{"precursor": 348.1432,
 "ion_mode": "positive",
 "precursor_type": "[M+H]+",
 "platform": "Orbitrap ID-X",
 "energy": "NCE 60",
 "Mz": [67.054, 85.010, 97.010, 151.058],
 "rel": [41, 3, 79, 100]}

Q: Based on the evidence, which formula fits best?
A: C19H22FNO2S
Q: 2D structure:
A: C(CNC(=O)C1(c2cccs2)CCCC1)(OC)c1cccc(F)c1
